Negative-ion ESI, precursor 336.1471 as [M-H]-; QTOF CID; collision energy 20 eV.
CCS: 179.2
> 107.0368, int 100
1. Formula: C18H19N5O2
2. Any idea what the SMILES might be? Cc1ccc(C(=O)N2CCCC(c3nc(-c4ncc[nH]4)no3)C2)cc1
